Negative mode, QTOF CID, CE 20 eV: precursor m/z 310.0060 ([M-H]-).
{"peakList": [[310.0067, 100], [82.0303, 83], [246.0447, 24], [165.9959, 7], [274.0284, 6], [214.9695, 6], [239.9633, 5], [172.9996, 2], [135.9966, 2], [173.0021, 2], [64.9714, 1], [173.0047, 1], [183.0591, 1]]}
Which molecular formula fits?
C12H10ClN3O3S
Connectivity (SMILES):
Cc1cnc(CNS(=O)(=O)c2ccc(C#N)cc2Cl)o1
